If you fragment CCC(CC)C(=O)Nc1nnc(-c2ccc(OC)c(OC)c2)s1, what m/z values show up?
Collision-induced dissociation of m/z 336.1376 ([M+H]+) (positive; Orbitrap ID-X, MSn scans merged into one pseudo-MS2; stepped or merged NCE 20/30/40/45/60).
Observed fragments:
43.029 13
47.990 7
63.023 4
65.039 13
71.086 5
73.993 7
75.001 35
92.049 12
120.044 6
122.036 5
148.039 11
154.008 13
163.063 29
164.071 20
177.036 5
194.038 10
222.033 58
223.041 19
238.065 100
336.137 79
